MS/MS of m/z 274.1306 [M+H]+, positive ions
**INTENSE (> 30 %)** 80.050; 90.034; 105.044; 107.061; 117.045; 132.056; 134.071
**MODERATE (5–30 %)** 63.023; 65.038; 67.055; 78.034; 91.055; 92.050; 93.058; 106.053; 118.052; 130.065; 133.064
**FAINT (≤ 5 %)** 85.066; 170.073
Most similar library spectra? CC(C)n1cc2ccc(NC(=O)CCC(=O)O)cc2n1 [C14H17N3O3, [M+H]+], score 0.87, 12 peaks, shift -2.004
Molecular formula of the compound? C13H15N5O2
Substructure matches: amide, benzene ring
Identify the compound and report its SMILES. c1nnnn1-c1cccc(NC(=O)C2CCOCC2)c1
Which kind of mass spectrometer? Bruker timsTOF Pro 2
Energy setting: 60 eV
CCS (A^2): 174.4
